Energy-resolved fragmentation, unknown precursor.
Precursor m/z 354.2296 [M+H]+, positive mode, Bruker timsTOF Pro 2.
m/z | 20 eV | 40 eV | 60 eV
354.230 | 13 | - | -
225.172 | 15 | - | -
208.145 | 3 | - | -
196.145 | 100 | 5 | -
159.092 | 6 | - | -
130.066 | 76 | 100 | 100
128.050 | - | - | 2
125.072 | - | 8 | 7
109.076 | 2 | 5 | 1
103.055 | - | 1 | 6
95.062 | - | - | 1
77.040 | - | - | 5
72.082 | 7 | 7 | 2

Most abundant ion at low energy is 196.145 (C10H18N3O+); at high energy it is 130.066 (C9H8N+).
Annotate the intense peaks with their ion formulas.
225.172 C11H21N4O+, 196.145 C10H18N3O+, 130.066 C9H8N+
What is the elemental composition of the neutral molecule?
C20H27N5O
Assigned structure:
CCN1CCOC(CNCc2cccc3[nH]ccc23)C1c1cnn(C)c1
